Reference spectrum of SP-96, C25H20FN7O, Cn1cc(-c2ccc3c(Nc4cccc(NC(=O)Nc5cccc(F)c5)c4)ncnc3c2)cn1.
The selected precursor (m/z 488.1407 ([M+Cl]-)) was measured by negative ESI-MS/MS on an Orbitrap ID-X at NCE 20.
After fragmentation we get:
315.1348[0.221], 341.1138[0.116], 452.1619[1.000]
